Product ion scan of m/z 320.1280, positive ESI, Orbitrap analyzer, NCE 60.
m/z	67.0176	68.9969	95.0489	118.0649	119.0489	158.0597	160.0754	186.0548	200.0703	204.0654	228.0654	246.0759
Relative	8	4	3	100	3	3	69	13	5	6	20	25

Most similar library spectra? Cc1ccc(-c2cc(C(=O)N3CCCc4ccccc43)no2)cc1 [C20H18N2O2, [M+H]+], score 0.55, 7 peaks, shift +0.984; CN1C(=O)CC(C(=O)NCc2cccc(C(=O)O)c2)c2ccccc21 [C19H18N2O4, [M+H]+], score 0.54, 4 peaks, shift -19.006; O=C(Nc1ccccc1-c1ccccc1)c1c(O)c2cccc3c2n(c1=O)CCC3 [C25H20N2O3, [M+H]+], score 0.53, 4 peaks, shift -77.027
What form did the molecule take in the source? [M+H]+
Candidate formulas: C20H17NO3 (-0.4 ppm), C10H23F2N3O2S2 (+2.3 ppm), C13H23ClN3O2P (-2.9 ppm); 25 CHNOPSFCl formulas within 5 ppm
Write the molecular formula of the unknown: C20H17NO3
Fragmentation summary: 228.0654 C13H10NO3+; 186.0548 C11H8NO2+; 160.0754 C10H10NO+
Q: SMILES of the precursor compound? CC(=O)c1c(O)cc(=O)n(-c2ccccc2)c1-c1ccc(C)cc1
